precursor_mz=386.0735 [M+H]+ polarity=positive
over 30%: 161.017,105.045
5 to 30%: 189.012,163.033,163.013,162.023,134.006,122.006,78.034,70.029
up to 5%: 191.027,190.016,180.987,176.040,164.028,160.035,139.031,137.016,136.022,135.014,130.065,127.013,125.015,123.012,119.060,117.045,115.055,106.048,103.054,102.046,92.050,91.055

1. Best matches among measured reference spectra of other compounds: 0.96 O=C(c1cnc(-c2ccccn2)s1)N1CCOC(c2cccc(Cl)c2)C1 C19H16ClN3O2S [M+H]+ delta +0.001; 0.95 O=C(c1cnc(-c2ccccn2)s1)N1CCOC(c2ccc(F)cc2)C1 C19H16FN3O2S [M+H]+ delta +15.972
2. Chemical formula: C19H16ClN3O2S
3. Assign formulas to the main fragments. 189.012 C9H5N2OS+; 163.033 C8H7N2S+; 161.017 C8H5N2S+; 78.034 C5H4N+; 70.029 C3H4NO+
4. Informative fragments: 125.015 = chlorobenzyl, 91.055 = benzyl/tropylium
5. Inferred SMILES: n1ccccc1-c1ncc(C(=O)N2CCOC(c3ccccc3Cl)C2)s1
6. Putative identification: 2-(2-chlorophenyl)-4-[2-(pyridin-2-yl)-1,3-thiazole-5-carbonyl]morpholine
7. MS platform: Bruker timsTOF Pro 2
8. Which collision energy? 60 eV
9. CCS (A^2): 190.4
